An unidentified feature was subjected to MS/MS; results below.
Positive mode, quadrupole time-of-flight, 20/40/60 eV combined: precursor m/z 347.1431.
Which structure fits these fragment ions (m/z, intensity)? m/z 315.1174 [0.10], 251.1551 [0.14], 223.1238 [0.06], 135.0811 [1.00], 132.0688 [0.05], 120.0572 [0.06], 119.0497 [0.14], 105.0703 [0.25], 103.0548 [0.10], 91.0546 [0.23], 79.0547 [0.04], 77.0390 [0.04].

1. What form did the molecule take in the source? [M+H]+
2. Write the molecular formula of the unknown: C18H22N2O3S
3. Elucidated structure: COCc1ccc(CNc2cccc(N3CCCS3(=O)=O)c2)cc1
4. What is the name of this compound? 2-[3-({[4-(methoxymethyl)phenyl]methyl}amino)phenyl]-1lambda6,2-thiazolidine-1,1-dione
